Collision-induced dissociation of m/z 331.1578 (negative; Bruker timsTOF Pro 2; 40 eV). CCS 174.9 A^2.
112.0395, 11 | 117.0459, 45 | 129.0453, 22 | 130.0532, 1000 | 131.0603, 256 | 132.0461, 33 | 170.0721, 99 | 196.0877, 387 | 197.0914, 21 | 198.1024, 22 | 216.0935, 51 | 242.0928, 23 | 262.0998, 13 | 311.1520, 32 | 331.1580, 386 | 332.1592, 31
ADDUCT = [M-H]-
FORMULA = C17H21FN4O2
FRAGMENTS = 216.0935 C12H11FN3-; 196.0877 C12H10N3-; 170.0721 C10H8N3-; 130.0532 C8H6N2-; 117.0459 C7H5N2-
RDBE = 9
SMILES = O=C(C1CC(F)CN1Cc1ccc2cn[nH]c2c1)N1CCOCC1
